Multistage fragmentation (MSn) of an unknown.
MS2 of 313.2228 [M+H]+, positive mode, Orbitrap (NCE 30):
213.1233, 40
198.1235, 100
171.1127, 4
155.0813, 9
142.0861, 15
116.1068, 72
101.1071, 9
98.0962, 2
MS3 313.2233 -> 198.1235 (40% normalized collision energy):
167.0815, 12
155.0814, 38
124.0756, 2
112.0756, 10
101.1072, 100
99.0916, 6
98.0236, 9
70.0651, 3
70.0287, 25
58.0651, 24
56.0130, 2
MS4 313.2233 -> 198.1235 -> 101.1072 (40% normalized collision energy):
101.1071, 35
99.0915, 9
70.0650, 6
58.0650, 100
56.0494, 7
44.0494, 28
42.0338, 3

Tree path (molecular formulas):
C15H29N4O3+ -(C6H13NO)-> C9H16N3O2+ -(C4H3NO2)-> C5H13N2+
formula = C15H28N4O3
smiles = CN1CCN(C(=O)CCNC(=O)N2CCCC(CO)C2)CC1
